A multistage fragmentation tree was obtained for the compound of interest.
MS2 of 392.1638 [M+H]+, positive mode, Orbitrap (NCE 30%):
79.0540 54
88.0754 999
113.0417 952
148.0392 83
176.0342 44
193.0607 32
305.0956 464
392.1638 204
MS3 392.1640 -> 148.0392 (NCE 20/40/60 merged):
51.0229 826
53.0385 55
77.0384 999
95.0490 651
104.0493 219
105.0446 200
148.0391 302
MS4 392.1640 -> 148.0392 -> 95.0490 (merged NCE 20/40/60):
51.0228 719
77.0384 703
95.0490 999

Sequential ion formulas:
C19H26N3O4S+ -(C11H20N2O2S)-> C8H6NO2+
1. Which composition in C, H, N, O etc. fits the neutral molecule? C19H25N3O4S
2. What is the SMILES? O=C(Cn1c(=O)oc2ccccc21)NCC1(N2CCOCC2)CCSCC1
